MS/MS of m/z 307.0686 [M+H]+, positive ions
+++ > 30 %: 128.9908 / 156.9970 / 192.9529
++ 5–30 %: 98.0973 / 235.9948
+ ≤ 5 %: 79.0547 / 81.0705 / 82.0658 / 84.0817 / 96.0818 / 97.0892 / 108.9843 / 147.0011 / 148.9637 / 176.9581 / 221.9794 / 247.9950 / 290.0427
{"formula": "C12H16ClFN2O2S", "fragments": "235.9948 C8H8ClFNO2S+; 192.9529 C6H3ClFO2S+; 128.9908 C6H3ClF+", "diagnostic_ions": "84.0817 = tetrahydropyridinium (piperidine type)", "groups": "primary amine; sulfonamide; benzene ring; piperidine; aryl fluoride; aryl chloride", "smiles": "NCC1CCCCN1S(=O)(=O)c1ccc(F)c(Cl)c1", "instrument": "Bruker timsTOF Pro 2", "collision_energy": "40 eV", "ccs": "168.5"}
